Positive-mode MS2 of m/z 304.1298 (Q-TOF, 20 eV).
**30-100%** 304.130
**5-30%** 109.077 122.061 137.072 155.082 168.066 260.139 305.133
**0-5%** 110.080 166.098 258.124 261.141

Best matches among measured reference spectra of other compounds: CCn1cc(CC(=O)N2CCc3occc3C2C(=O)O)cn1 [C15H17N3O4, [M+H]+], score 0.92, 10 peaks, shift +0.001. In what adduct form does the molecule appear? [M+H]+. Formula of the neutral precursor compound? C15H17N3O4. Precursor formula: C15H18N3O4+. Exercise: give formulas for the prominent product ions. 137.072 C7H9N2O+, 122.061 C7H8NO+, 109.077 C6H9N2+. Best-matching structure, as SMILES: Cc1nn(C)cc1CC(=O)N1CCc2occc2C1C(=O)O.
